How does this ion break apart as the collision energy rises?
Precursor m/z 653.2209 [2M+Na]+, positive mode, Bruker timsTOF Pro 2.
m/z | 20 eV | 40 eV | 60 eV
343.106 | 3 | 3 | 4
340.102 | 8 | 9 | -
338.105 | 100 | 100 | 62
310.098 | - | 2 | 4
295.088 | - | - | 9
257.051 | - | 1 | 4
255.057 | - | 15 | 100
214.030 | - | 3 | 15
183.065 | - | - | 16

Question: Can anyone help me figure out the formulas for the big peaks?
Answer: 338.105 C15H17N5NaOS+, 214.030 C10H9NNaOS+
Question: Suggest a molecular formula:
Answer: C15H17N5OS
Question: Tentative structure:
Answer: O=C1C(SCc2nnnn2C2CC2)CCN1c1ccccc1
Question: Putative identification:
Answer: 3-{[(1-cyclopropyl-1H-1,2,3,4-tetrazol-5-yl)methyl]sulfanyl}-1-phenylpyrrolidin-2-one
